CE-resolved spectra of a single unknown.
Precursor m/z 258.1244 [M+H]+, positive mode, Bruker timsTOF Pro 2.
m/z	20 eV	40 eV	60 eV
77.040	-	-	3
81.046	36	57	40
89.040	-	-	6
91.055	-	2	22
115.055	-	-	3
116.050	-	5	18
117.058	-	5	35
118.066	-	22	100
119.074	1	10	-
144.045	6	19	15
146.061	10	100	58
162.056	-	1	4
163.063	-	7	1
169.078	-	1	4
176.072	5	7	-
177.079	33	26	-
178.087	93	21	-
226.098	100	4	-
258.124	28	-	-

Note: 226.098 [C13H12N3O+] is the top peak at low CE, replaced by 118.066 [C8H8N+] once the energy is high.
fragments: 226.098 C13H12N3O+, 178.087 C10H12NO2+, 177.079 C10H11NO2+, 146.061 C9H8NO+, 144.045 C9H6NO+, 119.074 C8H9N+, 118.066 C8H8N+, 117.058 C8H7N+
formula: C14H15N3O2
smiles: COC(=O)c1ccc2c(c1)CCN2Cc1cc[nH]n1
